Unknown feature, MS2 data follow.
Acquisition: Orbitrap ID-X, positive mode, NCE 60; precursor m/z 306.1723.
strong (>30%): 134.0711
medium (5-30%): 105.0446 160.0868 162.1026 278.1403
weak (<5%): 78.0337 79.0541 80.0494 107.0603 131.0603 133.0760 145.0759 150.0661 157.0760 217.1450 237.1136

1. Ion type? [M+H]+
2. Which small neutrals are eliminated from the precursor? C2H4 (ethylene) to 278.1403
3. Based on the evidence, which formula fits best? C18H19N5
4. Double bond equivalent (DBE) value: 12
5. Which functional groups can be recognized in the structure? aniline nitrogen, benzene ring, imidazole, pyrimidine
6. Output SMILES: n1(C2CN(c3cc(C4CCC4)ncn3)C2)cnc2ccccc21
